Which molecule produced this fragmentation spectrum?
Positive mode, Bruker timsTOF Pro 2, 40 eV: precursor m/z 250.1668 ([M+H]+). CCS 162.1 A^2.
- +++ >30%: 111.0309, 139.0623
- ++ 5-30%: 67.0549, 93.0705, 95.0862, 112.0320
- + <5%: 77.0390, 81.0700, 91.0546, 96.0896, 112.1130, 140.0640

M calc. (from [M+H]+): 250.1668 - 1.0073 = 249.1595 Da
Entry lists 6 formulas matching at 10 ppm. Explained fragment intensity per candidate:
C12H19N5O +2.3 ppm, 95%
C12H27NS2 +4.1 ppm, 76%
C10H24N3O2P -4.4 ppm, 90%
C11H23NO5 +7.6 ppm, 76%
Fragment-based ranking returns C12H19N5O; error = +2.3 ppm, RDBE = 6.
Sub-formulas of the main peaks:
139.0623 C5H7N4O+, loss of C7H13N
112.1130 C7H14N+, loss of C5H6N4O
111.0309 C3H3N4O+, loss of C9H17N
95.0862 C7H11+, loss of C5H9N5O
93.0705 C7H9+, loss of C5H11N5O
67.0549 C5H7+, loss of C7H13N5O
Annotation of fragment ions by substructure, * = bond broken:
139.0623 *C(=O)Nc1cn(CC)nn1
112.1130 *N1CC2(CCCC2)C1
111.0309 *C(=O)Nc1cn(*)nn1
95.0862 *CC1(C*)CCCC1
Hence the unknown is CCn1cc(NC(=O)N2CC3(CCCC3)C2)nn1, corresponding to C12H19N5O.
